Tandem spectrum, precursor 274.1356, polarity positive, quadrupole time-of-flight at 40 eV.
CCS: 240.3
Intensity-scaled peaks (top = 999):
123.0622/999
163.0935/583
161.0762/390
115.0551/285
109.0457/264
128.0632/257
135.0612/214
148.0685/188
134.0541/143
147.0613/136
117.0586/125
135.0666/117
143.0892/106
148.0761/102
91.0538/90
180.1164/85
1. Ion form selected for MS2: [M+H]+
2. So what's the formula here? C15H16FN3O
3. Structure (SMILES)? C1(C(NC(=O)c2cn[nH]c2)c2ccc(F)c(C)c2)CC1
